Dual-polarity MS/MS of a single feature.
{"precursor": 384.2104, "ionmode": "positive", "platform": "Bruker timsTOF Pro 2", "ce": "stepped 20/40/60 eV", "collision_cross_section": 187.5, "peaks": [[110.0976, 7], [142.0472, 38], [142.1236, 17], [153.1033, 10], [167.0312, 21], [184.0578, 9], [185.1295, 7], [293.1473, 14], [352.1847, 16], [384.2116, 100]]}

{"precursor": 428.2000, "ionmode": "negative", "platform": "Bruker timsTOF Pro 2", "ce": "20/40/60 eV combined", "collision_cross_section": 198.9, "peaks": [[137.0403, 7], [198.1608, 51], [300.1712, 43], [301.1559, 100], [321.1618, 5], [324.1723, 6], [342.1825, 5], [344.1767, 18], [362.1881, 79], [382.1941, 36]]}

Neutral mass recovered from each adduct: 383.2031 from 384.2104 as [M+H]+; 383.2018 from 428.2000 as [M+HCOO]-.
Q: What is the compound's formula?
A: C19H27F2N3O3
Q: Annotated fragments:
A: from the [M+HCOO]- precursor, 382.1941 C19H26F2N3O3-, 362.1881 C19H25FN3O3-, 301.1559 C17H21N2O3-, 300.1712 C17H22N3O2-, 198.1608 C10H20N3O-
Q: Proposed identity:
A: 3-(2,6-difluorophenyl)-3-acetamido-N-{[4-(methoxymethyl)piperidin-4-yl]methyl}propanamide
Q: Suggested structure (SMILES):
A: COCC1(CNC(=O)CC(NC(C)=O)c2c(F)cccc2F)CCNCC1
